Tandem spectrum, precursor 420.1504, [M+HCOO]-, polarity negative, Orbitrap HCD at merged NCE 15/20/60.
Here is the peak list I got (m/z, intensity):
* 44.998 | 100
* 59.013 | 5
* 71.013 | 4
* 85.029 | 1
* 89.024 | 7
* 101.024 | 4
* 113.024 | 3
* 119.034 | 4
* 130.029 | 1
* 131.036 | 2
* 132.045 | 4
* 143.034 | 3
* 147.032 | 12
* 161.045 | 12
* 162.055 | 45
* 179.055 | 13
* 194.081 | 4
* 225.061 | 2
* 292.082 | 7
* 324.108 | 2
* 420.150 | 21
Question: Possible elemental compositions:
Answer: C18H22FN5OS (-1.9 ppm), C16H25NO9 (-2.0 ppm), C15H28F3NO2S2 (+2.2 ppm); 40 CHNOPSFCl formulas within 5 ppm
Question: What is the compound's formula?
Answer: C16H25NO9
Question: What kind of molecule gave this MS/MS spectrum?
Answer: Organic oxygen compounds > Organooxygen compounds
Question: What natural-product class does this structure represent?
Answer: Amino acids and Peptides; Amino acid glycosides; Cyanogenic glycosides
Question: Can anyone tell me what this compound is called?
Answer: Simmondsin
Question: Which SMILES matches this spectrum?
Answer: COC1CC(OC2OC(CO)C(O)C(O)C2O)C(=CC#N)C(O)C1OC
Question: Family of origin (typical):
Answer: Simmondsiaceae
